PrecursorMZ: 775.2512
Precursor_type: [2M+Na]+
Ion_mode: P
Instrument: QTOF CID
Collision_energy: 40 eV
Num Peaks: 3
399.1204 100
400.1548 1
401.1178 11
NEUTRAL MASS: 376.1302
FORMULA: C18H21ClN4O3
